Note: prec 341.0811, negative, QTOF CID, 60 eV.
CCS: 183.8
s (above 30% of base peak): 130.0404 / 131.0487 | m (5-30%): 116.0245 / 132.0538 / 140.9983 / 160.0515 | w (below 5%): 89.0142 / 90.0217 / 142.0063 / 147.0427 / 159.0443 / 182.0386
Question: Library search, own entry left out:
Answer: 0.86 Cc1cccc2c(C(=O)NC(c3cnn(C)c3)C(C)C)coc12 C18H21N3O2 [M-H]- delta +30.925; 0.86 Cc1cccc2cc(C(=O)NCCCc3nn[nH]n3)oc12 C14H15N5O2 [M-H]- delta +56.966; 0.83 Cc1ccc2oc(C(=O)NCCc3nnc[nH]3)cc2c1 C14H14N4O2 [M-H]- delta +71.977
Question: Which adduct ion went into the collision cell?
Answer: [M-H]-
Question: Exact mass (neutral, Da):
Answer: 342.0884
Question: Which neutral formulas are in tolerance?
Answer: C17H15ClN4O2 (+0.1 ppm), C15H11FN6O3 (+2.1 ppm), C12H15ClF4N4O (+3.9 ppm), C9H20Cl2N8S (-7.3 ppm), C12H15FN6O3S (-7.8 ppm); 103 CHNOPSFCl formulas within 10 ppm
Question: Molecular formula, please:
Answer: C17H15ClN4O2
Question: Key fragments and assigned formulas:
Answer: 160.0515 C8H6N3O-, 131.0487 C9H7O-, 130.0404 C7H4N3-, 116.0245 C6H2N3-
Question: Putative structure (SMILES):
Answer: Cc1nc2cc(C(=O)N3CC(C)Oc4ccc(Cl)cc43)cnc2[nH]1
